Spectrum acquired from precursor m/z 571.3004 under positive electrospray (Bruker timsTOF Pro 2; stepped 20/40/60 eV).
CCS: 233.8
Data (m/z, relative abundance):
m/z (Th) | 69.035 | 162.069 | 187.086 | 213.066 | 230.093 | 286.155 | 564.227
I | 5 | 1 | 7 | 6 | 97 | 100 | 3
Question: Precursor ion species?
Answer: [2M+H]+
Question: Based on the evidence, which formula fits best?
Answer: C16H19N3O2
Question: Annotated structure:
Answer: CC(C)(C)NC(=O)c1cccc(-c2noc(C3CC3)n2)c1
